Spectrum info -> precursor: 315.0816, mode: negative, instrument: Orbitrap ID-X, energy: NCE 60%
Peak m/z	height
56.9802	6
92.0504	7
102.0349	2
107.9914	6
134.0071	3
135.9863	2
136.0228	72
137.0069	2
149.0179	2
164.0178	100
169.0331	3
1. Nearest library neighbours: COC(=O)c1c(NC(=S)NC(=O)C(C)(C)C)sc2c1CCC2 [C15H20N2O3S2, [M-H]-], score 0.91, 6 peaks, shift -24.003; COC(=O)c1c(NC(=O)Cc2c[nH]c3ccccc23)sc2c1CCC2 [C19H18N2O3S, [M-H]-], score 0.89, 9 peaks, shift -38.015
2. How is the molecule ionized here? [M-H]-
3. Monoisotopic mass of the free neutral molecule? 316.0882
4. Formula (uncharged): C16H16N2O3S
5. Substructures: ester; methoxy; urea; benzene ring; thiophene
6. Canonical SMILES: COC(=O)c1c(NC(=O)Nc2ccccc2)sc2c1CCC2
